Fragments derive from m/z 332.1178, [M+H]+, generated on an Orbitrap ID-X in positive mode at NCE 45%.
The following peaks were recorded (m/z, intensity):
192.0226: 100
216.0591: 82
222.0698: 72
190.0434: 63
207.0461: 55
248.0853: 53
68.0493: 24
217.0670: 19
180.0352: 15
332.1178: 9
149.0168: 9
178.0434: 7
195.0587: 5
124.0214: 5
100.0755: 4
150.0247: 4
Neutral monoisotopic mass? 331.1103
Formula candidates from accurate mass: C15H17N5O2S (+0.7 ppm), C13H19FN3O4P (+2.4 ppm), C9H20Cl2FN7O (+4.5 ppm); 29 CHNOPSFCl formulas within 5 ppm
Chemical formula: C15H17N5O2S
Main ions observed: 248.0853 C12H14N3OS+, 222.0698 C10H12N3OS+, 216.0591 C11H10N3S+, 207.0461 C9H9N3OS+, 190.0434 C9H8N3S+
To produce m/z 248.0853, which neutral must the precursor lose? C3H4N2O
Unsaturation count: 10
Which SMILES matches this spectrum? COC1CC(c2nnc(C)o2)N(c2ncnc3sc(C)cc23)C1
